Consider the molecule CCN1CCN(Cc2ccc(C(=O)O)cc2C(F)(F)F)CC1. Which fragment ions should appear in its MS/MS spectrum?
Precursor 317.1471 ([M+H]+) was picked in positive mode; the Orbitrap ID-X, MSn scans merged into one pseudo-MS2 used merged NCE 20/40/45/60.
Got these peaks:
[317.1471, 100]; [72.0804, 55]; [58.0648, 22]; [99.0913, 12]; [70.0649, 5]; [57.0570, 5]; [203.0314, 5]; [176.1182, 4]; [114.1146, 3]; [71.0725, 3]; [44.0493, 3]; [175.0365, 3]; [56.0493, 3]; [42.0338, 2]; [113.1070, 2]; [84.0804, 2]
